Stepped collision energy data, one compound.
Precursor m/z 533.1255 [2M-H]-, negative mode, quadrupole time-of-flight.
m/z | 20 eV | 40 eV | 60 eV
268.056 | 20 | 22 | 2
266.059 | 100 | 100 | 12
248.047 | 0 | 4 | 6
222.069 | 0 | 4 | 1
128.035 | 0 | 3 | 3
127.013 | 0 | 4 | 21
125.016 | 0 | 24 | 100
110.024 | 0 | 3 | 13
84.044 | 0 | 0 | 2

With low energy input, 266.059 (C13H13ClNO3-) is the prominent product ion; with high energy input, 125.016 (C7H6Cl-) is.
1. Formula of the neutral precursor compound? C13H14ClNO3
2. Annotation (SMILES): O=C(O)C1CC1C(=O)NCCc1ccccc1Cl
